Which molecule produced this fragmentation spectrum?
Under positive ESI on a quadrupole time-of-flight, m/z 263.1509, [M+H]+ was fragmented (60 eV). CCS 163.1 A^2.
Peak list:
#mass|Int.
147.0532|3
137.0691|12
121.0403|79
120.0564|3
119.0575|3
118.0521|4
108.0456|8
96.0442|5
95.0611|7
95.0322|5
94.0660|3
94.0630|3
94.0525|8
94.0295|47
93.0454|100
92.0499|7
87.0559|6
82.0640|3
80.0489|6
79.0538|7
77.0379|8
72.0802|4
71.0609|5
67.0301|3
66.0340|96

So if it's [M+H]+, the molecule itself is 263.1509 - 1.0073 = 262.1436 Da.
Of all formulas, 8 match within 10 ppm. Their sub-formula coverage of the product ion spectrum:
C10H19FN4O3 -1.9 ppm, 40%
C13H18N4O2 +2.5 ppm, 95%
C8H19ClN8 +5.7 ppm, 65%
Selected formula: C13H18N4O2 (error +2.5 ppm, RDBE 7).
With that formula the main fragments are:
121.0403 C6H5N2O+, loss of C7H14N2O
108.0456 C6H6NO+, loss of C7H13N3O
94.0295 C5H4NO+, loss of C8H15N3O
93.0454 C5H5N2+, loss of C8H14N2O2
92.0499 C6H6N+, loss of C7H13N3O2
79.0538 C6H7+, loss of C7H12N4O2
66.0340 C4H4N+, loss of C9H15N3O2
Bond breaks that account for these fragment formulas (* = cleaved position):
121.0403 *C(=O)c1cncnc1C
93.0454 *c1cncnc1C
So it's CCCC1C(=O)NCCN1C(=O)c1cncnc1C, which fits C13H18N4O2.
